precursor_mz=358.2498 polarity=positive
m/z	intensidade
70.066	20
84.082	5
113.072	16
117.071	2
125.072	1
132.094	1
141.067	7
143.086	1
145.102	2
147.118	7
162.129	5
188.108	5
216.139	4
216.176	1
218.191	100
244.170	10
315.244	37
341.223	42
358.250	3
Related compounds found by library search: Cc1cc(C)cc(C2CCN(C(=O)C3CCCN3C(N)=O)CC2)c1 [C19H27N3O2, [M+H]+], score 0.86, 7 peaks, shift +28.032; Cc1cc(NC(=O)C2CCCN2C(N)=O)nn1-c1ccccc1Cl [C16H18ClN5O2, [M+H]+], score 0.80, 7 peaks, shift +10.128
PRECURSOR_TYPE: [M+H]+
Monoisotopic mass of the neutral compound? 357.2416
Formula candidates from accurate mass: C12H33FN7O2P (+2.2 ppm), C21H31N3O2 (+2.5 ppm), C11H29F2N9O2 (+3.6 ppm), C14H28FN9O (+6.8 ppm), C18H35N3O2S (-6.9 ppm); 21 CHNOPSFCl formulas within 10 ppm
Which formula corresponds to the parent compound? C21H31N3O2
Exercise: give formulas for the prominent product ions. 341.223 C21H29N2O2+, 315.244 C20H31N2O+, 244.170 C16H22NO+, 218.191 C15H24N+, 147.118 C11H15+, 141.067 C6H9N2O2+, 113.072 C5H9N2O+, 70.066 C4H8N+
Which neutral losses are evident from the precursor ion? H3N (ammonia) to 341.223; CHNO (isocyanic acid) to 315.244
Sum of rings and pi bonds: 8
Q: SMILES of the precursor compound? CC(C)(C)c1ccc(C2CCN(C(=O)C3CCCN3C(N)=O)CC2)cc1
MS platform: Bruker timsTOF Pro 2
Collision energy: stepped 20/40/60 eV
Collision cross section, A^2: 201.3
